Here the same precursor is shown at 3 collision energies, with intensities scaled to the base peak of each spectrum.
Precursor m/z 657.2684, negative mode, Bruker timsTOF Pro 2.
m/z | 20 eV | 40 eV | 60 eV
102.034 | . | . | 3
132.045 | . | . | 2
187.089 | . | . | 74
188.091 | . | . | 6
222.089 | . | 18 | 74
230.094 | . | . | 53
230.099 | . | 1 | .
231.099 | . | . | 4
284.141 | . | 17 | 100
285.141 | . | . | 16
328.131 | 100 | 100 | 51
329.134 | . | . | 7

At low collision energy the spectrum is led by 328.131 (C17H18N3O4-); at high energy, 284.141 (C16H18N3O2-) takes over.
1. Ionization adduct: [2M-H]-
2. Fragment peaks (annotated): 328.131 C17H18N3O4-; 284.141 C16H18N3O2-; 230.094 C12H12N3O2-; 222.089 C10H12N3O3-; 187.089 C11H11N2O-
3. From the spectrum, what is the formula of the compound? C17H19N3O4
4. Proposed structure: COc1ccc(Cn2cc(C(=O)N3CCC(C(=O)O)C3)cn2)cc1
5. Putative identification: 1-{1-[(4-methoxyphenyl)methyl]-1H-pyrazole-4-carbonyl}pyrrolidine-3-carboxylic acid
